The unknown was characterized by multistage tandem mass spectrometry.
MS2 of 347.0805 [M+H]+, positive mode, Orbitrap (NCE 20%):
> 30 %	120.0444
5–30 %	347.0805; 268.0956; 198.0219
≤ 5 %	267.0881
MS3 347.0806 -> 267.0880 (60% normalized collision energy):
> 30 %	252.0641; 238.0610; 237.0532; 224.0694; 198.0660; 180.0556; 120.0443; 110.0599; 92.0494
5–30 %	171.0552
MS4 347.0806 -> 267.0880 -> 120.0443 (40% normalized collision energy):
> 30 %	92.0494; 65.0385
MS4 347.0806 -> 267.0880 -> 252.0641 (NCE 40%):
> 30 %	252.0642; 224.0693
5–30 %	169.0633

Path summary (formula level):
C15H15N4O4S+ -(CH4O2S)-> C14H11N4O2+ -(C7H5N3O)-> C7H6NO+
C15H15N4O4S+ -(CH4O2S)-> C14H11N4O2+ -(CH3)-> C13H8N4O2+
- Anyone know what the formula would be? C15H14N4O4S
- Proposed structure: Cc1noc2ncc(NC(=O)c3cccc(NS(C)(=O)=O)c3)cc12
